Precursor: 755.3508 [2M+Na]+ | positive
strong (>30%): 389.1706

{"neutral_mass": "366.1804", "formula": "C19H22N6O2", "rdbe": "12", "instrument": "Bruker timsTOF Pro 2", "collision_energy": "40 eV", "ccs": "261.4"}
